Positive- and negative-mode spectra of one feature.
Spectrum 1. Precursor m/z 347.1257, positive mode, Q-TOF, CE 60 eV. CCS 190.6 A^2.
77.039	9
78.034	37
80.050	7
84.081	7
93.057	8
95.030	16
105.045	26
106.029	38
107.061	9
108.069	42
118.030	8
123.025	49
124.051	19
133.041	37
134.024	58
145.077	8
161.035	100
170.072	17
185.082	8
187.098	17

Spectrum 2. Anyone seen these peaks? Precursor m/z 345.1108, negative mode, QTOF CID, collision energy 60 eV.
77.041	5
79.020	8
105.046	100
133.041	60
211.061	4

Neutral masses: 346.1184 from 347.1257 as [M+H]+, 346.1181 from 345.1108 as [M-H]-.
FORMULA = C18H14N6O2
FRAGMENTS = from the [M+H]+ precursor, 187.098 C10H11N4+; 161.035 C8H5N2O2+; 133.041 C7H5N2O+; 108.069 C6H8N2+; 105.045 C6H5N2+
SMILES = O=C(Nc1ccc(Nc2ncccn2)cc1)c1cn[nH]c1-c1ccco1
